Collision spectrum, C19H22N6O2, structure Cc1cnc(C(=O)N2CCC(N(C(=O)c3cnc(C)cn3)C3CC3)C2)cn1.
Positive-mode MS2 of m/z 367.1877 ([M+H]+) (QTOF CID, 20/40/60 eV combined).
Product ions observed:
(367.1888, 100) [C19H23N6O2+];
(230.1302, 3) [C13H16N3O+];
(190.0985, 18) [C10H12N3O+];
(178.0981, 3) [C9H12N3O+];
(172.0879, 5) [C10H10N3+];
(121.0402, 17) [C6H5N2O+];
(93.0450, 44) [C5H5N2+]
